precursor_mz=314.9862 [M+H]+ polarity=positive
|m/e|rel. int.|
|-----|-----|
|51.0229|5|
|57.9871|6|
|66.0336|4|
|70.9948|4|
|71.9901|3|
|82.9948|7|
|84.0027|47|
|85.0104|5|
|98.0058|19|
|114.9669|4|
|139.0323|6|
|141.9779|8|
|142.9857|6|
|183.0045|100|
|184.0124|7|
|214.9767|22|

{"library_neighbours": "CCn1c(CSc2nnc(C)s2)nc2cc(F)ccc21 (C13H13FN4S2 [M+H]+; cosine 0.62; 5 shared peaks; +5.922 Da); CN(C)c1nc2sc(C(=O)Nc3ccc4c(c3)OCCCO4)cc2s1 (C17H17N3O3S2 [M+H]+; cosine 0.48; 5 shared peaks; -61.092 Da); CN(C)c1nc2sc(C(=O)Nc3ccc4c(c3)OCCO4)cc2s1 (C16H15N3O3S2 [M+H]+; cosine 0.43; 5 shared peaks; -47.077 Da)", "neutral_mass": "313.9788", "formula": "C10H10N4S4", "name": "2-methyl-5-({4-[(5-methyl-1,3,4-thiadiazol-2-yl)sulfanyl]-2-butynyl}sulfanyl)-1,3,4-thiadiazole", "smiles": "C(#CCSc1nnc(C)s1)CSc1nnc(C)s1", "instrument": "Orbitrap ID-X, MSn scans merged into one pseudo-MS2", "collision_energy": "NCE 15/20/40/60 merged"}
